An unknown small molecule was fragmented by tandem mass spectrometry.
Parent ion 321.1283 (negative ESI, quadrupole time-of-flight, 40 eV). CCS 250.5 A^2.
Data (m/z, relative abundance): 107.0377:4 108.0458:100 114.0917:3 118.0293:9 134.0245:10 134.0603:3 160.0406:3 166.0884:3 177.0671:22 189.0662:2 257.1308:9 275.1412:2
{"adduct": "[M-H]-", "precursor_ion": "C16H21N2O3S-", "formula": "C16H22N2O3S", "groups": "amide; phenol; thioether; benzene ring", "smiles": "CC(C)(C)CC(=O)N1CSCC1C(=O)Nc1ccccc1O"}
